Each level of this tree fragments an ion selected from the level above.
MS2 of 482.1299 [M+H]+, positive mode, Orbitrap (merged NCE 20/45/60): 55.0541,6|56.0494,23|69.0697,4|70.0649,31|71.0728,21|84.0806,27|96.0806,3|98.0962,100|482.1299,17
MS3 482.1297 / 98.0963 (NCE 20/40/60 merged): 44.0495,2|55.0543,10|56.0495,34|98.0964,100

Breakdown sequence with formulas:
C25H25ClN3O3S+, minus C19H13ClN2O3S gives C6H12N+
Q: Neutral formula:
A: C25H24ClN3O3S
Q: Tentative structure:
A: n1(-c2ccc(OCCN3CCCC3)c(OC)c2)cnc2cc(-c3ccc(Cl)cc3)sc2c1=O
